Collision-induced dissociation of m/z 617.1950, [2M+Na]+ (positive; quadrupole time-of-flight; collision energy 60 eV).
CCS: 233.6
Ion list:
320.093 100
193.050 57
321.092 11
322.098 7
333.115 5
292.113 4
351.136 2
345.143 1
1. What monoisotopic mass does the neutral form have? 297.1035
2. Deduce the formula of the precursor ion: C28H38N2NaO8S2+
3. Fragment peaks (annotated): 320.093 C14H19NNaO4S+
4. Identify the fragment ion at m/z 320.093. C14H19NNaO4S+
5. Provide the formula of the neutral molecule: C14H19NO4S
6. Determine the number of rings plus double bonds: 6
7. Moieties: amide, sulfone, methoxy, benzene ring
8. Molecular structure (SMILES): COc1ccccc1CNC(=O)CC1CCS(=O)(=O)C1
